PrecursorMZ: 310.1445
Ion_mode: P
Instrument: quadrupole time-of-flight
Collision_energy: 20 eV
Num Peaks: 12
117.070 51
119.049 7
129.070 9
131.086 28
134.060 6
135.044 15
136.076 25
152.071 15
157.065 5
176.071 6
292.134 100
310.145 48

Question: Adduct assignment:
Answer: [M+H]+
Question: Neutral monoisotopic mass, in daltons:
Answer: 309.1365
Question: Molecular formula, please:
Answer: C19H19NO3
Question: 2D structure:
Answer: O=C(CC1CCc2ccccc21)NCc1cccc(C(=O)O)c1
